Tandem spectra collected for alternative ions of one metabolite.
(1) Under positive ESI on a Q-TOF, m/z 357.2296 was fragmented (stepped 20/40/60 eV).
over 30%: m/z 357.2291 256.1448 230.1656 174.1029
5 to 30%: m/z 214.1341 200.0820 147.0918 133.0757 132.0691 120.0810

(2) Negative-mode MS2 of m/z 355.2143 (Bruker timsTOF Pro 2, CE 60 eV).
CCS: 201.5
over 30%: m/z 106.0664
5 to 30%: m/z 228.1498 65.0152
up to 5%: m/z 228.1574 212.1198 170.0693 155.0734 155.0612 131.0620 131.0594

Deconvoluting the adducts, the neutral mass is 356.2223 from 357.2296 as [M+H]+, 356.2216 from 355.2143 as [M-H]-.
Neutral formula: C20H28N4O2. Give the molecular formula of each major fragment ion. from the [M-H]- precursor, 228.1498 C14H18N3-; 106.0664 C7H8N-; 65.0152 C3HN2-. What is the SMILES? Cc1cccc(-n2nc(C(C)(C)C)cc2NC(=O)NC2CCOCC2)c1.
